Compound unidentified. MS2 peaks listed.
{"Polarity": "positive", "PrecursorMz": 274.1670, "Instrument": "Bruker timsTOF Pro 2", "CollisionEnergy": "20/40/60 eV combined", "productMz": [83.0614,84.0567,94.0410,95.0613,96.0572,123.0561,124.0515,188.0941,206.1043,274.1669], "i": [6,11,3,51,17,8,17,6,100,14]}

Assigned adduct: [M+H]+. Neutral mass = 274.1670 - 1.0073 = 273.1597 Da.
Filtering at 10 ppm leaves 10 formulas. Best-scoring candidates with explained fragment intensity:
C14H19N5O +2.8 ppm, 100%
C12H24N3O2P -3.3 ppm, 100%
C13H24ClN3O -3.9 ppm, 88%
C9H19F4N5 +7.6 ppm, 54%
C13H23NO5 +7.7 ppm, 70%
Coverage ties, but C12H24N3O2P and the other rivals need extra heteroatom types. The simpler C14H19N5O is right (+2.8 ppm; RDBE 8).
Subformula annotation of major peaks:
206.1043 C9H12N5O+, loss of C5H8
124.0515 C5H6N3O+, loss of C9H14N2
96.0572 C4H6N3+, loss of C10H14N2O
95.0613 C5H7N2+, loss of C9H13N3O
84.0567 C3H6N3+, loss of C11H14N2O
Suggested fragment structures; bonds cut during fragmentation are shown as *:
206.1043 *n1nccc1NC(=O)Cn1cc(C)cn1
95.0613 *Cn1cc(C)cn1
84.0567 *Nc1ccnn1*
Confirmed: C1CCC(n2nccc2NC(=O)Cn2cc(C)cn2)C1 (C14H19N5O).
